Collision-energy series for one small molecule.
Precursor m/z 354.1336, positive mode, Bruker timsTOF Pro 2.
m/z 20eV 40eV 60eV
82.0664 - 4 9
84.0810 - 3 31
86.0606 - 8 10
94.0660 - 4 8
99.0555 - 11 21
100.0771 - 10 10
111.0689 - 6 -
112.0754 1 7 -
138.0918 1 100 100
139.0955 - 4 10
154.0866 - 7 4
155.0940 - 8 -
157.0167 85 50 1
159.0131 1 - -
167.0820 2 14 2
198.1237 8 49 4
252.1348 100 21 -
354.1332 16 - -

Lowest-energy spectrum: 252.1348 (C12H18N3O3+) on top. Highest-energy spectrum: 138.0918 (C8H12NO+) on top.
Precursor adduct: [M+H]+
Key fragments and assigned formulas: 252.1348 C12H18N3O3+; 198.1237 C9H16N3O2+; 167.0820 C8H11N2O2+; 157.0167 C6H6ClN2O+; 138.0918 C8H12NO+; 100.0771 C5H10NO+; 99.0555 C4H7N2O+; 84.0810 C5H10N+
What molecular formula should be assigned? C15H20ClN5O3
What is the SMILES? CN(C(=O)CCn1cc(Cl)cn1)C1COCC1Oc1cnn(C)c1
